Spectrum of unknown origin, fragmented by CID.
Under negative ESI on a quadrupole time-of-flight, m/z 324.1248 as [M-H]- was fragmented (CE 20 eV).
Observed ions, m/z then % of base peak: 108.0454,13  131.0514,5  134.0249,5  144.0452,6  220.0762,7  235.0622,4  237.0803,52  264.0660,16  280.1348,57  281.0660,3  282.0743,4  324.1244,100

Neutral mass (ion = [M-H]-): 324.1248 + 1.0073 = 325.1321 Da.
44 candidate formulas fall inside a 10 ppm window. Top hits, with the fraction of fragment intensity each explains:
C12H19N7O2S -0.1 ppm, 94%
C19H19NO4 +2.1 ppm, 98%
C14H20ClN5O2 +4.7 ppm, 94%
C13H20N5O3P +5.2 ppm, 98%
C12H16FN7O3 +6.8 ppm, 96%
Tied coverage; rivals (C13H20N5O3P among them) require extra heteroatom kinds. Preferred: C19H19NO4, +2.1 ppm, RDBE 11.
Peak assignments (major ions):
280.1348 C18H18NO2-, loss of carbon dioxide (CO2)
264.0660 C16H10NO3-, loss of C3H8O
237.0803 C15H11NO2-, loss of C4H7O2
220.0762 C15H10NO-, loss of C4H8O3
108.0454 C6H6NO-, loss of C13H12O3
ID: CC(C)Oc1ccc(C(=O)O)cc1NC(=O)C1Cc2ccccc21  FORMULA: C19H19NO4
